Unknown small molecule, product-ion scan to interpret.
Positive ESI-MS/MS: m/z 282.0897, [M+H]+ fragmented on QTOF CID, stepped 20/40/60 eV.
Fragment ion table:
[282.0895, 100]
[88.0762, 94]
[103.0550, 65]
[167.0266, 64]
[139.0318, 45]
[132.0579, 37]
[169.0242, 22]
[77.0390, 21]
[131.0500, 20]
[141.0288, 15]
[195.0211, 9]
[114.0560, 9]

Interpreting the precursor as [M+H]+ gives M = 282.0897 - 1.0073, i.e. 281.0824 Da.
Taking C14H16ClNO3 from the 33 candidates at 10 ppm (+2.0 ppm error, RDBE 7).
What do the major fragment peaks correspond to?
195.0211 C10H8ClO2+, loss of morpholine (C4H9NO)
167.0266 C9H8ClO+, loss of C5H9NO2
139.0318 C8H8Cl+, loss of C6H9NO3
131.0500 C9H7O+, loss of C5H10ClNO2
103.0550 C8H7+, loss of C6H10ClNO3
88.0762 C4H10NO+, loss of C10H7ClO2
77.0390 C6H5+, loss of C8H12ClNO3; phenyl
Cleavage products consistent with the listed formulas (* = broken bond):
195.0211 *C(=O)C1COc2ccc(Cl)cc2C1
167.0266 *C1COc2ccc(Cl)cc2C1
131.0500 *c1ccc2c(c1)CC(*)CO2
88.0762 *N1CCOCC1
We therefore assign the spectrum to O=C(C1COc2ccc(Cl)cc2C1)N1CCOCC1, a compound of formula C14H16ClNO3.
